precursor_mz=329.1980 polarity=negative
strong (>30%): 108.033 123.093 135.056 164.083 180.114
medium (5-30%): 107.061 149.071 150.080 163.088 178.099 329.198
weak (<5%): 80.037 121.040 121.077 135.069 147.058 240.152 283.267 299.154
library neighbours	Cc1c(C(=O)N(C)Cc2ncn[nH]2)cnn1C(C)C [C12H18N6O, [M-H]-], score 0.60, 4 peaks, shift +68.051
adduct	[M-H]-
formula	C18H26N4O2
groups	amide; methoxy; pyridine; pyrazole
smiles	COc1c(C)cnc(CN(C)C(=O)c2c[nH]nc2C(C)(C)C)c1C
instrument	Bruker timsTOF Pro 2
collision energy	40 eV
ccs	182.2
